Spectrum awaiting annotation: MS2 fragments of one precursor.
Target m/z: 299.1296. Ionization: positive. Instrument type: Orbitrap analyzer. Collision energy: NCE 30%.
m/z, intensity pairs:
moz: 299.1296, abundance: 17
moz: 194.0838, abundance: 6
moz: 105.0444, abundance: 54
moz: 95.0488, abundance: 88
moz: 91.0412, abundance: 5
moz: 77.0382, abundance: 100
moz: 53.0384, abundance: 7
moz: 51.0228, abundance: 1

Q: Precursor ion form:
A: [M]+
Q: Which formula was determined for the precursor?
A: C19H15N4+
Q: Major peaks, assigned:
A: 77.0382 C6H5+
Q: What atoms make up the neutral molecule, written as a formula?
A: C19H15N4+
Q: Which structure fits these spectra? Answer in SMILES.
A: c1ccc(-c2nn(-c3ccccc3)[n+](-c3ccccc3)n2)cc1
Q: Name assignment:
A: Triphenyltetrazolium
